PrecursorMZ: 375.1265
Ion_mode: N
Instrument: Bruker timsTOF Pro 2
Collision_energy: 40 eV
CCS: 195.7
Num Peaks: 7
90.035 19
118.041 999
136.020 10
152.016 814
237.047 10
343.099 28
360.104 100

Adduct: [M-H]-
Formula: C21H17FN4O2
Fragments: 360.104 C20H13FN4O2-; 152.016 C7H3FNO2-; 118.041 C6H4N3-
Neutral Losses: CH3 (a methyl radical) to 360.104
Smiles: COc1cc(F)ccc1NC(=O)c1ccc(Cn2nnc3ccccc32)cc1
Name: 4-[(1H-1,2,3-benzotriazol-1-yl)methyl]-N-(4-fluoro-2-methoxyphenyl)benzamide
